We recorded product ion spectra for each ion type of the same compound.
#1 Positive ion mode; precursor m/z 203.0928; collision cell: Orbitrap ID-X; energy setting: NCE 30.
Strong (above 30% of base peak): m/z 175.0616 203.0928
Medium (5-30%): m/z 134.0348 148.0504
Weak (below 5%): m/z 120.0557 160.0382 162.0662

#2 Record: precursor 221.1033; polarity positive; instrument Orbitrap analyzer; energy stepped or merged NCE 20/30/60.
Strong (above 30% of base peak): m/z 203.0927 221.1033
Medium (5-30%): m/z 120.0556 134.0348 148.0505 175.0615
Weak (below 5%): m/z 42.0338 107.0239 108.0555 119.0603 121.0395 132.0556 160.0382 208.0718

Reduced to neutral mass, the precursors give 220.0961 from 203.0928 as [M+H-H2O]+, 220.0960 from 221.1033 as [M+H]+.
Based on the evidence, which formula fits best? C10H12N4O2. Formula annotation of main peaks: from the [M+H-H2O]+ precursor, 175.0616 C8H7N4O+. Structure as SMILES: n1c(-c2cnn(C)c2)c(C(=O)O)cn1CC.
